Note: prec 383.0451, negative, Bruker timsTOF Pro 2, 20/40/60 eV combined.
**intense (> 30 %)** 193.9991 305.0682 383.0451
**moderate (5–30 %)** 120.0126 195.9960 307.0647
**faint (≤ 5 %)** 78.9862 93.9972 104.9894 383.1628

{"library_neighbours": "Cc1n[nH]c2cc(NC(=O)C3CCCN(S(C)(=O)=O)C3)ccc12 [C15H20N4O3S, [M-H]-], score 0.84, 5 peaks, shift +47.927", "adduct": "[M-H]-", "formula": "C14H16ClF3N2O3S", "rdbe": "6", "groups": "amide; sulfonamide; benzene ring; piperidine; trifluoromethyl; aryl chloride", "smiles": "CS(=O)(=O)N1CCCC(C(=O)Nc2ccc(Cl)c(C(F)(F)F)c2)C1"}
